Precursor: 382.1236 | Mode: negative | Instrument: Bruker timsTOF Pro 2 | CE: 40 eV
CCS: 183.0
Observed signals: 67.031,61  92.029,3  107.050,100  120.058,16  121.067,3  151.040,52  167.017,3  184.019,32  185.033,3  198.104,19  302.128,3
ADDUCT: [M-H]-
FORMULA: C20H21N3O3S
SMILES: COc1cccc(CS(=O)(=O)N2CC(n3ccnc3)Cc3ccccc32)c1
